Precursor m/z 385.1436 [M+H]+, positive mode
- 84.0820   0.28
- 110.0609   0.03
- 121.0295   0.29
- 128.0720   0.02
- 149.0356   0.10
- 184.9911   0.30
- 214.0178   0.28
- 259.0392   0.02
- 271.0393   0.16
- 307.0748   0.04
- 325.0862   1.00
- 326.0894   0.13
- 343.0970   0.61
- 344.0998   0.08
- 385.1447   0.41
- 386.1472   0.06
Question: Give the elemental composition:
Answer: C17H24N2O6S
Question: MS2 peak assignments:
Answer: 343.0970 C14H19N2O6S+; 325.0862 C14H17N2O5S+; 184.9911 C7H5O4S+
Question: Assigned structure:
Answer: CC(C)OC1CCN(C(=O)CNS(=O)(=O)c2ccc(C(=O)O)cc2)CC1
Question: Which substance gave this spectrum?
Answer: 4-({2-oxo-2-[4-(propan-2-yloxy)piperidin-1-yl]ethyl}sulfamoyl)benzoic acid
Question: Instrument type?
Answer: Bruker timsTOF Pro 2
Question: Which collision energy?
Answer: 20/40/60 eV combined
Question: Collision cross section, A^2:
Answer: 197.1
